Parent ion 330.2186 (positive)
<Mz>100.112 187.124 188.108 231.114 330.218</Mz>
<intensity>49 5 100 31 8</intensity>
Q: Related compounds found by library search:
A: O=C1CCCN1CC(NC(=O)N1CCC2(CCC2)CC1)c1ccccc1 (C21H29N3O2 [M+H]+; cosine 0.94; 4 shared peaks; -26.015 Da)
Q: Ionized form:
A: [M+H]+
Q: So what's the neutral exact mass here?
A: 329.2103
Q: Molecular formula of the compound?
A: C19H27N3O2
Q: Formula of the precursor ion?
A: C19H28N3O2+
Q: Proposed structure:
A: CC1CCCN(C(=O)NC(CN2CCCC2=O)c2ccccc2)C1
Q: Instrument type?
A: Bruker timsTOF Pro 2
Q: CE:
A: 20 eV
Q: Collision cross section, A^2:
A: 181.5
